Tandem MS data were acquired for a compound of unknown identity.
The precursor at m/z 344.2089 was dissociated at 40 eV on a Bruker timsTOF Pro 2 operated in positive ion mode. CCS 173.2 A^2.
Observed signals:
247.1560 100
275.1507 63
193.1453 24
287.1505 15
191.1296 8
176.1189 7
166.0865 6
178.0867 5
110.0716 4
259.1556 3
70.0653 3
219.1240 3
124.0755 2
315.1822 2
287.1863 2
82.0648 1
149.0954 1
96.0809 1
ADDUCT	[M+H]+
FRAGMENTS	287.1505 C15H19N4O2+, 275.1507 C14H19N4O2+, 247.1560 C13H19N4O+, 193.1453 C10H17N4+, 191.1296 C10H15N4+
FORMULA	C18H25N5O2
SMILES	O=C(C1CC(=O)N(C2CC2)C1)N1CCC(c2nnc3n2CCC3)CC1
